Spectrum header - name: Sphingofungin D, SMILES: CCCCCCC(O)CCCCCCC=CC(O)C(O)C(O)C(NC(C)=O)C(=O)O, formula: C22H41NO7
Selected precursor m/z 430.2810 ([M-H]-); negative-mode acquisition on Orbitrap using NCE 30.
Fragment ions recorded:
58.029 4
74.024 19
98.024 2
99.008 2
116.035 100
140.035 8
430.279 3
